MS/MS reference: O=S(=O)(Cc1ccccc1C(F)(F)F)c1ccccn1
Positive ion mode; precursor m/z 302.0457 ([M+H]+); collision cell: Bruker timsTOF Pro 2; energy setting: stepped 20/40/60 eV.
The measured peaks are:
S (over 30%): 109.046 159.042
M (5 to 30%): 78.035 126.001 137.040 282.041 302.046
W (up to 5%): 119.030 139.036
Ion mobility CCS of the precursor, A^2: 153.9
